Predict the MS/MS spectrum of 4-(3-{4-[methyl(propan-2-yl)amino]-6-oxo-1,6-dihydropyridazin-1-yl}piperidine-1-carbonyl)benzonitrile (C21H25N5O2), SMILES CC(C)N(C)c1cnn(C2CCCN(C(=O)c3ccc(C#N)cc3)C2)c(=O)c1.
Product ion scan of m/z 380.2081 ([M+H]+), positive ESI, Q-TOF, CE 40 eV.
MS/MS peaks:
[(102.034, 6%) C7H4N+, (126.067, 8%) C5H8N3O+, (130.029, 100%) C8H4NO+, (159.056, 5%) C9H7N2O+, (168.113, 27%) C8H14N3O+, (213.103, 36%) C13H13N2O+, (297.136, 6%), (380.210, 20%) C21H26N5O2+]
Ion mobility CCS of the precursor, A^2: 199.3
